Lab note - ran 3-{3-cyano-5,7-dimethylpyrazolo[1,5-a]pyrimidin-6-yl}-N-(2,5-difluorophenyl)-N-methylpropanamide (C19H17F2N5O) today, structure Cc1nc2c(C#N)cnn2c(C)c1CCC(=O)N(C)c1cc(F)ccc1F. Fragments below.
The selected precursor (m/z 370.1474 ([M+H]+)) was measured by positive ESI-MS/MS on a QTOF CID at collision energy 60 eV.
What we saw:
	mass 94.0402 abundance 29
	mass 94.0652 abundance 180
	mass 104.0496 abundance 33
	mass 117.0451 abundance 68
	mass 119.0607 abundance 31
	mass 129.0397 abundance 50
	mass 130.0653 abundance 31
	mass 131.0608 abundance 80
	mass 133.0513 abundance 228
	mass 141.0451 abundance 29
	mass 142.0481 abundance 89
	mass 144.0585 abundance 88
	mass 157.0690 abundance 41
	mass 158.0718 abundance 98
	mass 185.0828 abundance 999
	mass 199.0989 abundance 29
CCS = 187.4
